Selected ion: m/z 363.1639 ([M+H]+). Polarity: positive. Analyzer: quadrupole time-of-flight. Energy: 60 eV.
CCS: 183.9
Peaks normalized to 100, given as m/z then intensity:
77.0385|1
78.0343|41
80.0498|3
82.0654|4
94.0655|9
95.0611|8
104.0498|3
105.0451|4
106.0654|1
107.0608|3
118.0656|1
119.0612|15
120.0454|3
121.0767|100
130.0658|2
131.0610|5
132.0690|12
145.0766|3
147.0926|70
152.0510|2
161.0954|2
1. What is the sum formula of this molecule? C18H20F2N4O2
2. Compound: N-[2-(difluoromethoxy)phenyl]-2-[4-(pyridin-2-yl)piperazin-1-yl]acetamide
3. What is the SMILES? O=C(CN1CCN(c2ccccn2)CC1)Nc1ccccc1OC(F)F
